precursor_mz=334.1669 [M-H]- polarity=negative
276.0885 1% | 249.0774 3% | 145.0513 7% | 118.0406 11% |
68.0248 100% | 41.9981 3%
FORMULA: C19H21N5O
GROUPS: amide, benzene ring, pyridine
SMILES: CC(C)(C)C(NC(=O)c1ccnc(-n2cncn2)c1)c1ccccc1
INSTRUMENT: Orbitrap ID-X
COLLISION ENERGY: NCE 60%
